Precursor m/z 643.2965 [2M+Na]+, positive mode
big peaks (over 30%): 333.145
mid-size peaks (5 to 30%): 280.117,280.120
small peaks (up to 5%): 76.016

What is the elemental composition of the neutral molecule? C16H18N6O. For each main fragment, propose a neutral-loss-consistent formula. 280.120 C15H14N5O+; 280.117 C13H15N5NaO+. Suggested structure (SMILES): Cc1cc(NC(=O)c2ccc(NC3CC3)nc2)n(CCC#N)n1. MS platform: Bruker timsTOF Pro 2. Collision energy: 40 eV. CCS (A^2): 261.6.
